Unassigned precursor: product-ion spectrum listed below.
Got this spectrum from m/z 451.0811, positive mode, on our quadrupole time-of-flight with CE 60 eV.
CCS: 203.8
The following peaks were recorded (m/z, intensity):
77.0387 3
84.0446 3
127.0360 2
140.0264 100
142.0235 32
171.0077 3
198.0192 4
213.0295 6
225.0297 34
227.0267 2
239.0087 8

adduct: [M+H]+
formula: C20H17ClF2N4O2S
smiles: CN(CC(=O)Nc1nc(-c2cc(F)ccc2F)cs1)CC(=O)Nc1ccccc1Cl
name: 2-({[(2-chlorophenyl)carbamoyl]methyl}(methyl)amino)-N-[4-(2,5-difluorophenyl)-1,3-thiazol-2-yl]acetamide
